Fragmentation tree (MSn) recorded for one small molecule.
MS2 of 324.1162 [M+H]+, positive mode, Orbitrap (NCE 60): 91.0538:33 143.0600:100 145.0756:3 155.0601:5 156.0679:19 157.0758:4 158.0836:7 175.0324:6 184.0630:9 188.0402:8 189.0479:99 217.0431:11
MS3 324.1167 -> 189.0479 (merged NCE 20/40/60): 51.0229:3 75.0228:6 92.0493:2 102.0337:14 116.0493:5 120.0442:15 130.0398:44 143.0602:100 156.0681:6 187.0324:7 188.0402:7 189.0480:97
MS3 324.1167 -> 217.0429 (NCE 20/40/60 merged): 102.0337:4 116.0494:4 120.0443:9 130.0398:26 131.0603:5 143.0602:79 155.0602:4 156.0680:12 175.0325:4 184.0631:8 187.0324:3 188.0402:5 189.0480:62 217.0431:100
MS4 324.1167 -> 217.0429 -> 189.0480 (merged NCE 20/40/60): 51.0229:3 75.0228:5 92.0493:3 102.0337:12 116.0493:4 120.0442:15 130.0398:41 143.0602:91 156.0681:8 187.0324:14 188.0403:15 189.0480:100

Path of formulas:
C18H18N3OS+ -(C8H9NO)-> C10H9N2S+
C18H18N3OS+ -(C7H9N)-> C11H9N2OS+ -(CO)-> C10H9N2S+
1. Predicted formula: C18H17N3OS
2. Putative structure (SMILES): Cc1nc2ccccc2nc1SCC(=O)NCc1ccccc1
